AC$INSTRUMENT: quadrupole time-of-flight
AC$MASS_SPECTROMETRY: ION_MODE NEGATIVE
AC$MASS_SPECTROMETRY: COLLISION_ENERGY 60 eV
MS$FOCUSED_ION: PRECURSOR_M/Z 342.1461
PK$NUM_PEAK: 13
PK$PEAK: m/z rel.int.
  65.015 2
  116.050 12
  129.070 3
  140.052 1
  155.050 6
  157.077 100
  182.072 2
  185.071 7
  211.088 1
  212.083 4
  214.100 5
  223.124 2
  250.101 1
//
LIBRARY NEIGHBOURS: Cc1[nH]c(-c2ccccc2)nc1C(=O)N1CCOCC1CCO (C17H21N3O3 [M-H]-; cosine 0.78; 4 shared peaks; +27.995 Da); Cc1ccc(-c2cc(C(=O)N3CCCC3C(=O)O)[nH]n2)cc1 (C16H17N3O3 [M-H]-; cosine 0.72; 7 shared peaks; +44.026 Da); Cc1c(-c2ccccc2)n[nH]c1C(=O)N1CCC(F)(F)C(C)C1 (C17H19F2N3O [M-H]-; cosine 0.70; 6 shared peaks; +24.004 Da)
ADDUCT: [M-H]-
NEUTRAL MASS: 343.1532
CANDIDATE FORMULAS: C18H21N3O4 (+0.5 ppm), C9H26N7O3PS (-6.3 ppm), C16H18FN7O (-6.7 ppm), C14H31ClNO2PS (+9.4 ppm); 51 CHNOPSFCl formulas within 10 ppm
FORMULA: C18H21N3O4
PRECURSOR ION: C18H20N3O4-
SMILES: Cc1ccc(-c2cc(C(=O)N(CC(=O)O)C3CCOCC3)[nH]n2)cc1
